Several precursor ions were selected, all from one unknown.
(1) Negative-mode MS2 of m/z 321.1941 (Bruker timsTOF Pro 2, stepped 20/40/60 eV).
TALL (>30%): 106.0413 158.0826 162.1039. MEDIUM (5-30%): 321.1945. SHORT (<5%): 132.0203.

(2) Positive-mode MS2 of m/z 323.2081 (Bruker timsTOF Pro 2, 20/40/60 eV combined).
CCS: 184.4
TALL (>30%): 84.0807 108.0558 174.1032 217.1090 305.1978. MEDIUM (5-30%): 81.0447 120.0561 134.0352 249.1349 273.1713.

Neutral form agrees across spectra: 322.2014 from 321.1941 as [M-H]-; 322.2008 from 323.2081 as [M+H]+.
FORMULA: C16H26N4O3
FRAGMENTS: from the [M+H]+ precursor, 305.1978 C16H25N4O2+; 217.1090 C11H13N4O+; 174.1032 C10H12N3+; 108.0558 C5H6N3+; 84.0807 C5H10N+
SMILES: COCCC(C)(O)CNC(=O)Nc1cc(C#N)cn1C(C)(C)C
